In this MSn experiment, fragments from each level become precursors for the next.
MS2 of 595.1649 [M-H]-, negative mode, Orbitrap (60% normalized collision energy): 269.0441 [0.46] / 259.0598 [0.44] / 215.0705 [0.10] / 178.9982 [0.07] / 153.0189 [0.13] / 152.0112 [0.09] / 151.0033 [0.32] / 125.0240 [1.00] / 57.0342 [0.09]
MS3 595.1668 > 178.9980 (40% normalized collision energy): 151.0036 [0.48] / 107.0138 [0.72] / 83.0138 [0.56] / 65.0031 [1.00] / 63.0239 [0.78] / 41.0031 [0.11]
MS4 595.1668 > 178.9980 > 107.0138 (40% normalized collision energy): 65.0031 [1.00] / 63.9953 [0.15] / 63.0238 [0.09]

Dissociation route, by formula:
C27H31O15- -(C19H28O10)-> C8H3O5- -(C2O3)-> C6H3O2-
Which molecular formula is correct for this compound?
C27H32O15
Compound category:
Phenylpropanoids and polyketides > Flavonoids > Flavonoid glycosides
Identify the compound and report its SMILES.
CC1OC(OCC2OC(Oc3cc(O)cc4c3C(=O)C(O)(Cc3ccc(O)cc3)O4)C(O)C(O)C2O)C(O)C(O)C1O
